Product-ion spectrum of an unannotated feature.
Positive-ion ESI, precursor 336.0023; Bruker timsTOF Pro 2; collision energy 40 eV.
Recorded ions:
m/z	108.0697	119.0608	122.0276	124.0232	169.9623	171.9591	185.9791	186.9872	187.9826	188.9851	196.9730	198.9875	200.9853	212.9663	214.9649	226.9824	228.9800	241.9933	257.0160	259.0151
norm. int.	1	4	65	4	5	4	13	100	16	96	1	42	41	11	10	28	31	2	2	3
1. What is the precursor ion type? [M+H]+
2. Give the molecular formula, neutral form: C10H14BrN3O3S
3. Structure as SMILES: Cc1ccnc(NC(=O)CN(C)S(C)(=O)=O)c1Br
